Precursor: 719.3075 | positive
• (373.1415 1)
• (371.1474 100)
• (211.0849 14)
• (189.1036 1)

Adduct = [2M+Na]+
Formula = C20H20N4O2
Fragments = 371.1474 C20H20N4NaO2+, 211.0849 C11H12N2NaO+
Groups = lactam, aniline nitrogen, benzene ring
Smiles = Cc1cccc(-c2noc(CNc3ccccc3N3CCCC3=O)n2)c1
Name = 1-[2-({[3-(3-methylphenyl)-1,2,4-oxadiazol-5-yl]methyl}amino)phenyl]pyrrolidin-2-one
Instrument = Bruker timsTOF Pro 2
Collision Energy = 60 eV
Ccs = 249.1
